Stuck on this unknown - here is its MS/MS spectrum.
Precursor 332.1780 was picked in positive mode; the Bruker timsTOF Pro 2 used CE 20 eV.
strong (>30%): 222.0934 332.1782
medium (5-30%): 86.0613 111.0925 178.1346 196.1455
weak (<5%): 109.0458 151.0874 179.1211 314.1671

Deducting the [M+H]+ adduct from the precursor gives 332.1780 - 1.0073 = 331.1707 Da.
Elemental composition C18H22FN3O2 (+3.4 ppm, RDBE 9), picked from 36 formulas within 10 ppm.
Top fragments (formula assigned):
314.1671 C18H21FN3O+, loss of water (H2O)
222.0934 C12H13FNO2+, loss of C6H10N2
111.0925 C6H11N2+, loss of C12H12FNO2
86.0613 C4H8NO+, loss of C14H15FN2O
Result: 2-(2-fluorophenyl)-N-[(2R,3S)-2-(1,3,5-trimethyl-1H-pyrazol-4-yl)oxolan-3-yl]acetamide | C18H22FN3O2 | Cc1nn(C)c(C)c1C1OCCC1NC(=O)Cc1ccccc1F
Any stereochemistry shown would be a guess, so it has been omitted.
